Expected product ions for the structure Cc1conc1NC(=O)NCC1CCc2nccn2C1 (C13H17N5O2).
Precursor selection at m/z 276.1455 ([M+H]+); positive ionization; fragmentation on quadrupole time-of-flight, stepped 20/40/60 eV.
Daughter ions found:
strong (>30%): 178.098 276.146
medium (5-30%): 81.045 82.053 121.076 135.092 152.119
weak (<5%): 95.061 107.061 119.061 120.069 133.076
Collision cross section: 164.3
